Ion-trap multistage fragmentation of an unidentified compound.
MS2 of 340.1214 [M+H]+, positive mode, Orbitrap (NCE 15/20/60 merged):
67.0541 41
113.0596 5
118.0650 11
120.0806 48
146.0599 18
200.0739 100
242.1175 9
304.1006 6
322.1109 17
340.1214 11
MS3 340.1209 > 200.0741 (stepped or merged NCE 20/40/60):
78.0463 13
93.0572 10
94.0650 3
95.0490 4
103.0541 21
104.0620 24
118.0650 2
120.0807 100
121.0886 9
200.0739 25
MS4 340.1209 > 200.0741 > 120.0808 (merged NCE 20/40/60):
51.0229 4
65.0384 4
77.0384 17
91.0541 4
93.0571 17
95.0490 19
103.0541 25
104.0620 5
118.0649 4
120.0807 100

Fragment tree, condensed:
C16H22NO5S+ -(C7H8O3)-> C9H14NO2S+ -(CH4O2S)-> C8H10N+
{"formula": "C16H21NO5S", "smiles": "CS(=O)(=O)CCc1ccc(NC(=O)C2(C(=O)O)CCCC2)cc1"}
